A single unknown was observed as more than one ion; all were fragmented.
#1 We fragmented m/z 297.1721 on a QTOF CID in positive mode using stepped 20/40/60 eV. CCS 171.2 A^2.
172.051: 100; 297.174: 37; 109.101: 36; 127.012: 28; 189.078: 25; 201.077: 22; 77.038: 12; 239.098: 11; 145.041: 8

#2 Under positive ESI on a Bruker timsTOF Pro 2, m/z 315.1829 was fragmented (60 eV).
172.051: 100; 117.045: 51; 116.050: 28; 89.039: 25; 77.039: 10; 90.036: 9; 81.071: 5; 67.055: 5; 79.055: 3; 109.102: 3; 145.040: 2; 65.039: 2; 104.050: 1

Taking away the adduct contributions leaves 314.1754 from 297.1721 as [M+H-H2O]+; 314.1756 from 315.1829 as [M+H]+.
{"formula": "C17H22N4O2", "fragments": "from the [M+H-H2O]+ precursor, 201.077 C10H9N4O+, 189.078 C9H9N4O+, 172.051 C9H6N3O+, 109.101 C8H13+, 77.038 C6H5+", "smiles": "CC1(CNC(=O)c2cnn(-c3ccccc3)n2)CCCCC1O", "name": "N-[(2-hydroxy-1-methylcyclohexyl)methyl]-2-phenyl-2H-1,2,3-triazole-4-carboxamide"}
